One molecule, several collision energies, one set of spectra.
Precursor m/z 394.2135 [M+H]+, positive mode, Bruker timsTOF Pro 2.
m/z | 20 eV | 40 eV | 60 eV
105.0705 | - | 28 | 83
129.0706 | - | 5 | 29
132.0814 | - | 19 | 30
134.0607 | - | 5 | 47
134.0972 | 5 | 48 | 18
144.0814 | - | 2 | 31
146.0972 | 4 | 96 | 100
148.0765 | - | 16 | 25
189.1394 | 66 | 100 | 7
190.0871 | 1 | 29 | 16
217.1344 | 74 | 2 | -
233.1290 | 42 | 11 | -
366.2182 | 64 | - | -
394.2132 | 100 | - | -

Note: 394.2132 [C23H28N3O3+] is the top peak at low CE, replaced by 146.0972 [C10H12N+] once the energy is high.
- What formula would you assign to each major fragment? 366.2182 C22H28N3O2+; 233.1290 C13H17N2O2+; 217.1344 C13H17N2O+; 190.0871 C11H12NO2+; 189.1394 C12H17N2+; 148.0765 C9H10NO+; 146.0972 C10H12N+; 144.0814 C10H10N+
- Formula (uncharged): C23H27N3O3
- Library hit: 3-benzyl-4-[3-(3,4-dihydro-2H-1,4-benzoxazin-4-yl)-3-oxopropyl]-1,4-diazepan-2-one
- Output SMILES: O=C1NCCCN(CCC(=O)N2CCOc3ccccc32)C1Cc1ccccc1
